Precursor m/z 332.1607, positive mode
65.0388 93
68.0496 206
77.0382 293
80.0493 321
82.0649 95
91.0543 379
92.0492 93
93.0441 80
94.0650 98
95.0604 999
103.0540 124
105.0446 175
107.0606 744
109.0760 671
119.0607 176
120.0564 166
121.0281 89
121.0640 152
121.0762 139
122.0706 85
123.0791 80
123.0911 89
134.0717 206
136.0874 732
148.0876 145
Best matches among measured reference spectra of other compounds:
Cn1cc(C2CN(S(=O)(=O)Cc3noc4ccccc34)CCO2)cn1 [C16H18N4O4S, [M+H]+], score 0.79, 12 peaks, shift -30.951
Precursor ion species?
[M+H]+
Chemical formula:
C17H21N3O4
Which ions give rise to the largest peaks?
136.0874 C7H10N3+, 109.0760 C6H9N2+, 107.0606 C6H7N2+, 95.0604 C5H7N2+, 91.0543 C7H7+, 80.0493 C5H6N+, 77.0382 C6H5+, 68.0496 C4H6N+
Detected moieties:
carboxylic acid; tertiary amine; benzene ring; morpholine; pyrazole
Assigned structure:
Cn1cc(C2CN(CCOc3cccc(C(=O)O)c3)CCO2)cn1
Instrument:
Bruker timsTOF Pro 2
CE:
60 eV
CCS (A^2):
183.8
